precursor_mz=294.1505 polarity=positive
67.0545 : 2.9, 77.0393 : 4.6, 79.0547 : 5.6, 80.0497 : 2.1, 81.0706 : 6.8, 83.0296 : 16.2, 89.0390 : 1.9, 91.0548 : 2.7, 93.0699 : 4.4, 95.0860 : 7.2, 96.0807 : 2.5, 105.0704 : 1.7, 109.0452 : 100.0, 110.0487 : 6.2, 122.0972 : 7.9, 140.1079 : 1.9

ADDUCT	[M+H]+
FORMULA	C16H20FNO3
PRECURSOR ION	C16H21FNO3+
FRAGMENTS	109.0452 C7H6F+; 95.0860 C7H11+; 81.0706 C6H9+
DIAGNOSTIC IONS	109.0452 = fluorobenzyl; 91.0548 = benzyl/tropylium
RDBE	7
GROUPS	carboxylic acid; amide; benzene ring; piperidine; aryl fluoride
SMILES	O=C(O)CCC1CCN(C(=O)Cc2cccc(F)c2)CC1
NAME	3-{1-[2-(3-fluorophenyl)acetyl]piperidin-4-yl}propanoic acid
INSTRUMENT	Bruker timsTOF Pro 2
COLLISION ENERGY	60 eV
CCS	171.8
